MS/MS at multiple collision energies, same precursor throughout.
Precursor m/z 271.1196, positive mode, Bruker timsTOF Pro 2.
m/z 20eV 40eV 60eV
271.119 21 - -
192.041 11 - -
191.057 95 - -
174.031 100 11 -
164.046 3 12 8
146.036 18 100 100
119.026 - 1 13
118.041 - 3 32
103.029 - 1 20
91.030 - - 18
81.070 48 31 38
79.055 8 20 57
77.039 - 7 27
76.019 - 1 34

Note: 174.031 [C8H4N3O2+] is the top peak at low CE, replaced by 146.036 [C7H4N3O+] once the energy is high.
adduct: [M+H]+
fragments: 191.057 C8H7N4O2+; 174.031 C8H4N3O2+; 146.036 C7H4N3O+; 118.041 C6H4N3+; 81.070 C6H9+; 79.055 C6H7+; 77.039 C6H5+
formula: C14H14N4O2
smiles: C1C(NC(=O)c2cc3c(=O)[nH]cnc3cn2)CC2CC12
name: N-{bicyclo[3.1.0]hexan-3-yl}-4-oxo-3H,4H-pyrido[3,4-d]pyrimidine-6-carboxamide
